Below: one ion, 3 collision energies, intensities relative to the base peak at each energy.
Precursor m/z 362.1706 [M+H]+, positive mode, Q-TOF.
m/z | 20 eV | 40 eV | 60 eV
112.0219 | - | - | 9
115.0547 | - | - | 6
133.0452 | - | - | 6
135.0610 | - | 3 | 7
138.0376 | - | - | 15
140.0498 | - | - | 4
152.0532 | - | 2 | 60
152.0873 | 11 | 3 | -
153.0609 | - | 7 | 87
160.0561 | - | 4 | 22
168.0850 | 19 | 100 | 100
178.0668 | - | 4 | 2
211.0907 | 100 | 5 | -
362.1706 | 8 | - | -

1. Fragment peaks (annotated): 211.0907 C10H15N2OS+, 160.0561 C10H7FN+, 153.0609 C8H11NS+, 152.0873 C9H11FN+, 152.0532 C8H10NS+, 138.0376 C7H8NS+
2. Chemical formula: C19H24FN3OS
3. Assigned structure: CC(NC(=O)N1CCc2cc(F)ccc2C1)c1nc(C(C)(C)C)cs1
